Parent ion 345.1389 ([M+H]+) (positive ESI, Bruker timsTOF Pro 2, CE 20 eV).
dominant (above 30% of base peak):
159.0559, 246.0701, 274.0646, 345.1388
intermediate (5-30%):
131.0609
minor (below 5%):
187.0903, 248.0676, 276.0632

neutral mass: 344.1307
precursor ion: C17H21N4O2S+
formula: C17H20N4O2S
rdbe: 10
groups: amide, thioether, pyridine, imidazole
smiles: CN(C(=O)C1CSCN1C(=O)Cc1cn2ccccc2n1)C1CC1
